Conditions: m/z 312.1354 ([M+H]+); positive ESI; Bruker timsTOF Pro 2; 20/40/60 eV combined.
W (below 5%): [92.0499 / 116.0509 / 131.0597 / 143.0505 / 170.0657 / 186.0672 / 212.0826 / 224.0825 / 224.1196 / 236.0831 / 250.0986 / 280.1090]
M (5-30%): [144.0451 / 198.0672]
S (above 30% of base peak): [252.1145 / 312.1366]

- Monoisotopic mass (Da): 311.1270
- Which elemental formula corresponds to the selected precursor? C17H18N3O3+
- Which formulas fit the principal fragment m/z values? 280.1090 C16H14N3O2+; 252.1145 C15H14N3O+; 236.0831 C14H10N3O+; 198.0672 C11H8N3O+
- Which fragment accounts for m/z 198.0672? C11H8N3O+
- What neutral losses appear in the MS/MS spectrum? CH4O (methanol) to 280.1090
- Assigned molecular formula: C17H17N3O3
- IHD? 11
- Structural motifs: ester, methoxy, benzene ring, furan
- Which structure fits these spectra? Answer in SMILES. COC(=O)C1CCc2nnc(-c3cc4ccccc4o3)n2CC1
